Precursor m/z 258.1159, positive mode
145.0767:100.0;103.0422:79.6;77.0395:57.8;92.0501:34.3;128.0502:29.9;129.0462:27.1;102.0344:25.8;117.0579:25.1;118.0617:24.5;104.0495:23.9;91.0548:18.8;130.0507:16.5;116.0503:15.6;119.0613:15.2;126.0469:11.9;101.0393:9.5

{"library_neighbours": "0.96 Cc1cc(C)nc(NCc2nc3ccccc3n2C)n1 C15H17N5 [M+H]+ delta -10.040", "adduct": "[M+H]+", "neutral_mass": "257.1077", "formula": "C13H12FN5", "fragments": "145.0767 C9H9N2+; 129.0462 C8H5N2+; 128.0502 C9H6N+; 126.0469 C5H5FN3+; 119.0613 C7H7N2+; 116.0503 C8H6N+; 102.0344 C7H4N+; 77.0395 C6H5+", "rdbe": "10", "groups": "benzene ring, imidazole, pyrimidine, aryl fluoride", "smiles": "Cn1c(CNc2ncc(F)cn2)nc2ccccc21", "instrument": "Bruker timsTOF Pro 2", "collision_energy": "60 eV", "ccs": "154.9"}
